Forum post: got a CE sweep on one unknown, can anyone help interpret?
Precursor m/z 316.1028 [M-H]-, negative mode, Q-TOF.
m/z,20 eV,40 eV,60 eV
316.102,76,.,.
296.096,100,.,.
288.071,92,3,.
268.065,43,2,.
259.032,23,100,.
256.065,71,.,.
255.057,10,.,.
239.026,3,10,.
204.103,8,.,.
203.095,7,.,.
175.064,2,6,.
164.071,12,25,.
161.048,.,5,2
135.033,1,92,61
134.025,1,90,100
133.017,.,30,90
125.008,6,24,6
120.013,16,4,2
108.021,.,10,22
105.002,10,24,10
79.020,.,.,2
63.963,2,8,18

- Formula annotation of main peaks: 296.096 C14H18NO4S-, 288.071 C12H15FNO4S-, 268.065 C12H14NO4S-, 259.032 C10H10FNO4S-, 256.065 C11H14NO4S-, 164.071 C9H10NO2-, 125.008 C3H6FO2S-, 120.013 C3H6NO2S-
- Composition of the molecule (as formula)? C14H20FNO4S
- Please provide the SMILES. CCOc1ccc2c(c1)C(NS(=O)(=O)CCCF)CCO2
- What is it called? N-(6-ethoxy-3,4-dihydro-2H-1-benzopyran-4-yl)-3-fluoropropane-1-sulfonamide
